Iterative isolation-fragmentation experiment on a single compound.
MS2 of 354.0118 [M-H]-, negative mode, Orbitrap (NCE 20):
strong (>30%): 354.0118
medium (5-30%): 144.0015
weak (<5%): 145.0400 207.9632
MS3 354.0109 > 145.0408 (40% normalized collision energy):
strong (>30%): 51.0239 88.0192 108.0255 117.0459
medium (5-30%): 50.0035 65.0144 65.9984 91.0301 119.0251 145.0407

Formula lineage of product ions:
C14H10ClFN3O3S- -(C6H5ClFNO2S)-> C8H5N2O-
{"formula": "C14H11ClFN3O3S", "smiles": "Cc1oc(-c2ccn[nH]2)cc1S(=O)(=O)Nc1ccc(F)c(Cl)c1", "name": "N-(3-CHLORO-4-FLUOROPHENYL)-2-METHYL-5-(1H-PYRAZOL-5-YL)FURAN-3-SULFONAMIDE"}
